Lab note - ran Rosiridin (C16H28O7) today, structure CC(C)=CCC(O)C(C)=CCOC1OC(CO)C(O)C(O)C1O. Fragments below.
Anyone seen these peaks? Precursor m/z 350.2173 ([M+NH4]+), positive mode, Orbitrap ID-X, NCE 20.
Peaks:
mz,intensity,formula
135.117,100,C10H15+
93.070,65,C7H9+
153.128,50,C10H17O+
107.085,21,C8H11+
145.050,15,C6H9O4+
85.028,12,C4H5O2+
95.085,10,C7H11+
109.101,9,C8H13+
